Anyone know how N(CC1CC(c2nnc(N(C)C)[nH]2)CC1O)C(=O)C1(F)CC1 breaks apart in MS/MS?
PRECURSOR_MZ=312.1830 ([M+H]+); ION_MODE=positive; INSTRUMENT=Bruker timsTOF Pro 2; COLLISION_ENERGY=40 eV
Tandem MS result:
strong (>30%): 191.1299
medium (5-30%): 179.1301 176.1064 175.0989 163.0995 125.0830
weak (<5%): 294.1739 [C14H21FN5O+] 189.1148 178.1217 161.0826 [C8H9N4+] 147.0838 121.0775 116.0513 [C5H7FNO+] 113.0827 [C4H9N4+] 87.0244 [C4H4FO+]
